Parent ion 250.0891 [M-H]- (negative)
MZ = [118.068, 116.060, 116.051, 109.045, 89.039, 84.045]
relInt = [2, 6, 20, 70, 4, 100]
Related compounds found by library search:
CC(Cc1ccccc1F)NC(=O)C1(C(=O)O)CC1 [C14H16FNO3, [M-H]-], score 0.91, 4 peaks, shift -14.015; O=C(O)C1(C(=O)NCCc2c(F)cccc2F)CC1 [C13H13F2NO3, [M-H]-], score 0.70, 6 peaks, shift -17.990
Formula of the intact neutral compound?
C13H14FNO3
The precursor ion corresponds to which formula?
C13H13FNO3-
Translate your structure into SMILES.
O=C(O)C1(C(=O)NCCc2ccccc2F)CC1
Which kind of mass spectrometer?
Bruker timsTOF Pro 2
Energy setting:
60 eV
CCS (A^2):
159.4
